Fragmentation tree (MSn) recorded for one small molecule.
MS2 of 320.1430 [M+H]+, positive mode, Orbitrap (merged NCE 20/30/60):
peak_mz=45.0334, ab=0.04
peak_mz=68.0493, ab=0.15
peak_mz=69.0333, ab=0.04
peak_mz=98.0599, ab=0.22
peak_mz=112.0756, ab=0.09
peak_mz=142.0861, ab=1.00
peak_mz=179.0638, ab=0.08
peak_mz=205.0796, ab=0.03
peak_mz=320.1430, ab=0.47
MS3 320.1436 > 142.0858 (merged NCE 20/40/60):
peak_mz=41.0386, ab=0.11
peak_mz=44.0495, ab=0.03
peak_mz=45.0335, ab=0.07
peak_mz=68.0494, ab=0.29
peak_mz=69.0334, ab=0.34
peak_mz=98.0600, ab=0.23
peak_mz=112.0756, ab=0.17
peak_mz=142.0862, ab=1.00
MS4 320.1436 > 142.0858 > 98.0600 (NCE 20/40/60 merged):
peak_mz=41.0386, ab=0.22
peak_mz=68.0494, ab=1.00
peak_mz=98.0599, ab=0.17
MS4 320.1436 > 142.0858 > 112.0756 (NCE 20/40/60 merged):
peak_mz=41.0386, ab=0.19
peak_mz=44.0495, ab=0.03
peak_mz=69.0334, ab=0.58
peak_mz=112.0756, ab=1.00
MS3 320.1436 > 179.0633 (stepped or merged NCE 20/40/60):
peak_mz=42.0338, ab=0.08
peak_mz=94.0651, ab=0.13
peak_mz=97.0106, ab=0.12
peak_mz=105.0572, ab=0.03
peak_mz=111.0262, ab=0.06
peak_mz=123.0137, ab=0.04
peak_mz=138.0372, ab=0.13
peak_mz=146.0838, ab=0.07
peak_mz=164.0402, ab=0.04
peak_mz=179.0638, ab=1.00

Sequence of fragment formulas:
C16H22N3O2S+ -(C9H10N2S)-> C7H12NO2+ -(C2H4O)-> C5H8NO+
C16H22N3O2S+ -(C9H10N2S)-> C7H12NO2+ -(CH2O)-> C6H10NO+
C16H22N3O2S+ -(C7H11NO2)-> C9H11N2S+
Give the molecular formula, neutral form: C16H21N3O2S
Which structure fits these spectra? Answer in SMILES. Cc1nn(CCNC(=O)C2CCOC2)c(C)c1-c1cccs1
